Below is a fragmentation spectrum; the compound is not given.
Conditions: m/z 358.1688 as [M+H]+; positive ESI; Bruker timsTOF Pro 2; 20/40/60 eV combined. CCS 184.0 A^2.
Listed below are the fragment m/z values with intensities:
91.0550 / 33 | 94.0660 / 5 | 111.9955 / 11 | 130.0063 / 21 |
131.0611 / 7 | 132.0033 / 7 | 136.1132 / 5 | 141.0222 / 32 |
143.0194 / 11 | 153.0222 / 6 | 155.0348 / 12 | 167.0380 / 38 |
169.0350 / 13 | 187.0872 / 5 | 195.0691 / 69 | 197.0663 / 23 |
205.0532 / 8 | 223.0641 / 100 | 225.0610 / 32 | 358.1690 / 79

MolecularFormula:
C20H24ClN3O
Chemical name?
N-benzyl-1-(3-chloropyridin-2-yl)-N-ethylpiperidine-3-carboxamide
Suggested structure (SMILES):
CCN(Cc1ccccc1)C(=O)C1CCCN(c2ncccc2Cl)C1
